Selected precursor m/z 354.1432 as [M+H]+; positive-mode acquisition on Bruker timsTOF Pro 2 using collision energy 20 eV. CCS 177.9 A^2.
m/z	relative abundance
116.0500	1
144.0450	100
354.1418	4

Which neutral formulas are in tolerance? C17H18F3N3O2 (+2.3 ppm), C15H23F3NO3P (-2.4 ppm), C10H21FN7O4P (-4.9 ppm), C16H26Cl2FNO2 (+9.8 ppm); 68 CHNOPSFCl formulas within 10 ppm
Which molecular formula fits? C17H18F3N3O2
Can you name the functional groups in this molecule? amide, benzene ring, indole, piperidine, trifluoromethyl
2D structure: CC(=O)N1CC(NC(=O)c2ccc3[nH]ccc3c2)CCC1C(F)(F)F
